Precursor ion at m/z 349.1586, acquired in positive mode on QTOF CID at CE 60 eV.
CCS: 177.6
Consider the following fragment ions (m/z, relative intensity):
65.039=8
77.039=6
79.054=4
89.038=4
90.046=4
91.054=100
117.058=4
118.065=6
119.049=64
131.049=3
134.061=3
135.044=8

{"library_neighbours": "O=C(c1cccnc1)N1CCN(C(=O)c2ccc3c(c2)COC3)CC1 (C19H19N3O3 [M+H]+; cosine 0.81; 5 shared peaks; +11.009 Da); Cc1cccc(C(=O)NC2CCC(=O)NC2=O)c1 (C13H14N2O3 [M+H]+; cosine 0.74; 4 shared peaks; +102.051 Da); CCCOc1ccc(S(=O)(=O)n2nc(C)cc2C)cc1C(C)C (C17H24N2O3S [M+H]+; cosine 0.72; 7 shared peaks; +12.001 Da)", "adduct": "[M+H]+", "candidate_formulas": "C12H23F3N2O6 (+1.4 ppm), C18H24N2O3S (+1.6 ppm), C13H25ClN6OS (+4.1 ppm), C10H21ClN10O2 (-7.0 ppm); 68 CHNOPSFCl formulas within 10 ppm", "formula": "C18H24N2O3S", "fragments": "119.049 C8H7O+; 118.065 C8H8N+; 91.054 C7H7+", "smiles": "CC1(C)C2CCC13CS(=O)(=O)N(Cc1cccc(C(N)=O)c1)C3C2"}
